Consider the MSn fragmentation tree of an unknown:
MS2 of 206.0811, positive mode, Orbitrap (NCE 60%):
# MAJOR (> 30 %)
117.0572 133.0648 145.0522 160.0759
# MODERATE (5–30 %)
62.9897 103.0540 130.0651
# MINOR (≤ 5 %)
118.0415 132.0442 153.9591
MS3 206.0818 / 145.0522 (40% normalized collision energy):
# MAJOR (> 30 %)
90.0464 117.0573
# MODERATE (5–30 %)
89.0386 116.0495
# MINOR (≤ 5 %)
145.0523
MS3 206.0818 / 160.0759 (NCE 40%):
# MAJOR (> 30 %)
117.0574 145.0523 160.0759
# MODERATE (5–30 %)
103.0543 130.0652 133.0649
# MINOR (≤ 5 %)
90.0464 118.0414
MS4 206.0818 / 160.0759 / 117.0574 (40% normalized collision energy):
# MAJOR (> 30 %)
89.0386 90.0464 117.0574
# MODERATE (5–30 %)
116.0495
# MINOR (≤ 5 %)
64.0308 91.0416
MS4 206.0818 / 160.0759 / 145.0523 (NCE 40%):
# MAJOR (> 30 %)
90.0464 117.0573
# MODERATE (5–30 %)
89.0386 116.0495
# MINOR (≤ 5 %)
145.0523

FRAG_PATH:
C11H12NO3+, minus C2H5O2 gives C9H7NO+
C11H12NO3+, minus CH2O2 gives C10H10NO+, minus C2H3O gives C8H7N+
C11H12NO3+, minus CH2O2 gives C10H10NO+, minus CH3 gives C9H7NO+
Adduct	[M+H]+
Formula	C11H11NO3
Class	Indoles and derivatives / Indolyl carboxylic acids and derivatives
Np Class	Alkaloids / Tryptophan alkaloids / Simple indole alkaloids
Smiles	[nH]1cc(CC(=O)O)c2cc(OC)ccc12
Name	5-Methoxyindole-3-acetic acid
Reported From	Solanum lycopersicum
